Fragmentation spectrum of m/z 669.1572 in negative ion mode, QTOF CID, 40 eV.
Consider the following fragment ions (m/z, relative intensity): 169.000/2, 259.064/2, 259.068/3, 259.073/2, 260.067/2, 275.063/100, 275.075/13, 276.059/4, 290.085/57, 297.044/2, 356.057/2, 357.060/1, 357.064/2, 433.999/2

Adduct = [2M-H]-
Neutral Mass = 335.0827
Formula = C16H17NO5S
Fragments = 290.085 C15H16NO3S-, 275.075 C15H15O3S-
Smiles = COc1ccc(CC(=O)O)cc1S(=O)(=O)Nc1ccc(C)cc1
